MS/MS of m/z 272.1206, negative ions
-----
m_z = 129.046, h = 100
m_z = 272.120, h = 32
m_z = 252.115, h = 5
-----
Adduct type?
[M-H]-
Molecular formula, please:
C15H16FN3O
Which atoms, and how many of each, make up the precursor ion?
C15H15FN3O-
Structure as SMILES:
O=C(NCCC1(F)CCC1)c1ccnc2ccncc12
Instrument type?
Bruker timsTOF Pro 2
Which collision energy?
20 eV
Collision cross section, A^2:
175.9
